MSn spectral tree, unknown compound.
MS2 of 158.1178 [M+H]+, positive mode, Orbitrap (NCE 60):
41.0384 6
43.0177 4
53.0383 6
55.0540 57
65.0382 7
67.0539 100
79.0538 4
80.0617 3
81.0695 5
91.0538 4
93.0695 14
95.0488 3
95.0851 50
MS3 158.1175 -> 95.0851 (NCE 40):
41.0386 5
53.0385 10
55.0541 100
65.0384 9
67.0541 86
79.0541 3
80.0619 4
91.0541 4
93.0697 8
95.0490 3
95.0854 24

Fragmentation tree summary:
C8H16NO2+ -(CH5NO2)-> C7H11+
Molecular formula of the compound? C8H15NO2
Q: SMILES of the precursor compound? NCC1CCC(C(=O)O)CC1
Exam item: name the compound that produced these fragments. tranexamic acid
